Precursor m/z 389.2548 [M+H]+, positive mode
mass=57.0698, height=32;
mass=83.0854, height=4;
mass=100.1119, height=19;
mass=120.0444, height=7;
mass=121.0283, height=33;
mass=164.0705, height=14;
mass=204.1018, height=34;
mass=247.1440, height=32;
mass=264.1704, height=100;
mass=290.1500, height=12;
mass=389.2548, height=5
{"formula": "C21H32N4O3", "diagnostic_ions": "57.0698 = butyl cation", "smiles": "CC(C)(C)C(=O)Nc1ccc(C(=O)NCCNC(=O)NC2CCCCC2)cc1", "instrument": "Orbitrap ID-X", "collision_energy": "NCE 15/20/60 merged"}
